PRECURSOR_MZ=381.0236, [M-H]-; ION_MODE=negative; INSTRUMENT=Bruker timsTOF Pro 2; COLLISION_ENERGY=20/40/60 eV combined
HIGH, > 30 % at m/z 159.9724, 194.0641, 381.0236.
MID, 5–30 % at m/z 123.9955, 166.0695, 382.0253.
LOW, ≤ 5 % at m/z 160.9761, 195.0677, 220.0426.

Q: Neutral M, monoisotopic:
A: 382.0310
Q: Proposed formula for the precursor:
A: C17H15Cl2N2O2S-
Q: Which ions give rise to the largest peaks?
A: 220.0426 C11H10NO2S-, 194.0641 C10H12NOS-, 166.0695 C9H12NS-, 159.9724 C6H4Cl2N-, 123.9955 C6H3ClN-
Q: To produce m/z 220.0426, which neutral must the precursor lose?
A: C6H5Cl2N
Q: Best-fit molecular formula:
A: C17H16Cl2N2O2S
Q: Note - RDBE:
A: 10
Q: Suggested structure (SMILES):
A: O=C(Nc1ccc(Cl)cc1Cl)C1CCCCN1C(=O)c1ccsc1
